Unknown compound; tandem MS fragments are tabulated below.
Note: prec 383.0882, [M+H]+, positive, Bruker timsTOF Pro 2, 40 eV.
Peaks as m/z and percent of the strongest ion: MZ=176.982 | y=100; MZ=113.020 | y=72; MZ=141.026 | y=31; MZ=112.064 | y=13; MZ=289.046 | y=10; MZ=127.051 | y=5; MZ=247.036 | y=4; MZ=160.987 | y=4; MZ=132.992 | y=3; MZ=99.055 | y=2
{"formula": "C17H16F2N2O4S", "smiles": "O=C(Oc1ccccc1)N1CCN(S(=O)(=O)c2ccc(F)c(F)c2)CC1", "name": "phenyl 4-(3,4-difluorobenzenesulfonyl)piperazine-1-carboxylate"}
